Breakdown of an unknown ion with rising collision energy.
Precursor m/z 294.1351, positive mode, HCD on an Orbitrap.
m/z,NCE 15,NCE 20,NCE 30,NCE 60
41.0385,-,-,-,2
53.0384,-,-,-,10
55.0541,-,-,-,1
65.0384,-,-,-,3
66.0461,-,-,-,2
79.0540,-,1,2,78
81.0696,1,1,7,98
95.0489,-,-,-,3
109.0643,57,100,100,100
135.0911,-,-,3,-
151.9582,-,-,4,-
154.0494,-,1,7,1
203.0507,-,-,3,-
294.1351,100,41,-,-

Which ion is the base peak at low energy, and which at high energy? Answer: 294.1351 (C16H16N5O+) and 109.0643 (C7H9O+), respectively.
Adduct	[M+H]+
Fragments	109.0643 C7H9O+, 81.0696 C6H9+, 79.0540 C6H7+, 53.0384 C4H5+
Formula	C16H15N5O
Smiles	CC1=C(C(=O)Nc2cnn(-c3ncccc3C#N)c2)CCC1
